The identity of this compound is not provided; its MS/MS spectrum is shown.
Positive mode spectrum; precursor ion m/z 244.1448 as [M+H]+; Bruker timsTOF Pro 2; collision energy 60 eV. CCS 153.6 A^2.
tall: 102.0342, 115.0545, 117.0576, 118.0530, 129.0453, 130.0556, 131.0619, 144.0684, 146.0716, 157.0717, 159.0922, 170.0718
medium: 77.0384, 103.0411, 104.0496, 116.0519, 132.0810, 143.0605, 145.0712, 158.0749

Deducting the [M+H]+ adduct from the precursor gives 244.1448 - 1.0073 = 243.1375 Da.
Against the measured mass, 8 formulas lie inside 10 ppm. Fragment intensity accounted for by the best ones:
C14H17N3O +1.5 ppm, 84%
C11H18FN3O2 -3.2 ppm, 15%
C7H14FN9 +7.8 ppm, 70%
Fragment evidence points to C14H17N3O; deviation +1.5 ppm, 8 rings plus double bonds.
Here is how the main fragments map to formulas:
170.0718 C10H8N3+, loss of C4H10O
146.0716 C8H8N3+, loss of C6H10O
131.0619 C8H7N2+, loss of C6H11NO
129.0453 C8H5N2+, loss of C6H13NO
77.0384 C6H5+, loss of C8H13N3O; phenyl
Product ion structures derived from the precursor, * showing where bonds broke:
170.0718 *C(C)N(*)c1ncnc2ccccc12
146.0716 *N(*)c1ncnc2ccccc12
131.0619 *c1ncnc2ccccc12
129.0453 *c1ncnc2ccccc12
Identified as c12ccccc1c(N1CC(C)OCC1C)ncn2 (molecular formula C14H17N3O).
